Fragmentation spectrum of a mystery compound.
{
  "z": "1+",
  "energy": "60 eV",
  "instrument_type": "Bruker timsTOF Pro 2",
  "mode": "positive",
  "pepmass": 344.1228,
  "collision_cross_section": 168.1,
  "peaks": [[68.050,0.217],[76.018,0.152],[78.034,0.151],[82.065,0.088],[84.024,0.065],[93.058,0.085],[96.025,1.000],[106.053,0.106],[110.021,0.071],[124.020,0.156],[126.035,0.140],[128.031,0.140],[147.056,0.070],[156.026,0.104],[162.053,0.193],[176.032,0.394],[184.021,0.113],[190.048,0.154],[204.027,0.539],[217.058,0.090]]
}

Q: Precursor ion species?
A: [M+H]+
Q: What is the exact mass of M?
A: 343.1144
Q: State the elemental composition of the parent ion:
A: C15H17F3N3O3+
Q: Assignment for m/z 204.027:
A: C8H5F3NO2+
Q: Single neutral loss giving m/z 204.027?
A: C7H12N2O
Q: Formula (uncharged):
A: C15H16F3N3O3
Q: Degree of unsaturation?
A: 8
Q: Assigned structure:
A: Cc1noc(C)c1CN(C)C(=O)c1cccnc1OCC(F)(F)F
